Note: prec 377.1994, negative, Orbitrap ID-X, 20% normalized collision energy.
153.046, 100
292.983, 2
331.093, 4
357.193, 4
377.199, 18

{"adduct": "[M-H]-", "formula": "C19H27FN4O3", "precursor_ion": "C19H26FN4O3-", "groups": "amide; tertiary amine; urea; benzene ring; morpholine; aryl fluoride", "smiles": "NC(=O)c1ccc(F)c(NC(=O)NCC2(N3CCOCC3)CCCCC2)c1"}
